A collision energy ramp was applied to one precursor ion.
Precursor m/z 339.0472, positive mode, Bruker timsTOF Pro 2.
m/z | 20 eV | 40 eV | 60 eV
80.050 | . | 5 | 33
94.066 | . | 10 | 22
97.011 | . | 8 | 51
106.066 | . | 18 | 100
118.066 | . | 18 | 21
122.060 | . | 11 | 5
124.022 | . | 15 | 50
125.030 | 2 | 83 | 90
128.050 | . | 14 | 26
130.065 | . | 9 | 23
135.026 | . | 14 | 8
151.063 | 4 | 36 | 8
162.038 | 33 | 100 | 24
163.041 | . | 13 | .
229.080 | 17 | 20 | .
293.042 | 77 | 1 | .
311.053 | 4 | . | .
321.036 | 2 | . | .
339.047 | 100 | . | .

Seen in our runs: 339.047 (C14H15N2O4S2+) tops the low-energy scan, 106.066 (C7H8N+) tops the high-energy scan.
Anyone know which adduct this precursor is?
[M+H]+
MS2 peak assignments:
293.042 C13H13N2O2S2+; 125.030 C6H7NS+; 124.022 C6H6NS+; 122.060 C7H8NO+; 118.066 C8H8N+; 106.066 C7H8N+; 94.066 C6H8N+
Formula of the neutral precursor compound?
C14H14N2O4S2
Name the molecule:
2-[3-(2-cyclopropyl-1,3-thiazole-5-sulfonamido)phenyl]acetic acid
Structure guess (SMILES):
c1ccc(CC(=O)O)cc1NS(=O)(=O)c1cnc(C2CC2)s1
